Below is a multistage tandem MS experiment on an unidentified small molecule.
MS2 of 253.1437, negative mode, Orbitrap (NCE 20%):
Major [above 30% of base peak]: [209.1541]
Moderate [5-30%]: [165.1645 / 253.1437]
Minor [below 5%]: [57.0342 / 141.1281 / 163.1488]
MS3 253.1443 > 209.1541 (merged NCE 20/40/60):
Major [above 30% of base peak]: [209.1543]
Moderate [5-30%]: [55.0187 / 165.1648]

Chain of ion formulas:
C14H21O4- -(CO2)-> C13H21O2-
adduct	[M-H]-
formula	C14H22O4
smiles	C=C1C(=O)OC(CCCCCCCC)C1C(=O)O
name	3-Furancarboxylic acid, tetrahydro-4-methylene-2-octyl-5-oxo-, (2R,3S)-rel-
